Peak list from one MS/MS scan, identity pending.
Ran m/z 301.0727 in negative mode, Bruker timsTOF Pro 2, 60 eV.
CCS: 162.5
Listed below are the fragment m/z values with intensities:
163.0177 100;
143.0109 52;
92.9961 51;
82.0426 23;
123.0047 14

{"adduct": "[M-H]-", "precursor_ion": "C12H9F4N4O-", "formula": "C12H10F4N4O", "smiles": "C(=O)(NCc1n[nH]c(C)n1)c1ccc(F)c(C(F)(F)F)c1"}
